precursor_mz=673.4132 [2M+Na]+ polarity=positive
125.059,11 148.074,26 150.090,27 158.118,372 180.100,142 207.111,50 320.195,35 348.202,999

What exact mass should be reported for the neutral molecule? 325.2114
Formula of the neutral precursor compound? C15H27N5O3
Peak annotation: 180.100 C8H15NNaO2+; 158.118 C8H16NO2+
Unsaturation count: 5
functional_groups: methoxy; tertiary amine; pyrrolidine
Elucidated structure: COCC1CC(OC)CN1Cc1nnnn1CC1CCOCC1
MS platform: Bruker timsTOF Pro 2
CE: 60 eV
Collision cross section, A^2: 243.4
